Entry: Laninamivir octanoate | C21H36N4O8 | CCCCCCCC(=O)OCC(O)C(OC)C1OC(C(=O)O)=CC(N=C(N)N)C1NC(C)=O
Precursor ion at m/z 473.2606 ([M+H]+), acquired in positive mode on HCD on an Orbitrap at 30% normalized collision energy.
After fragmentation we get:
43.029 3 CH3N2+
60.055 100 CH6N3+
87.044 2 C4H7O2+
178.050 4 C9H8NO3+
179.034 16
182.044 8 C8H8NO4+
196.060 2 C9H10NO4+
211.059 4 C10H11O5+
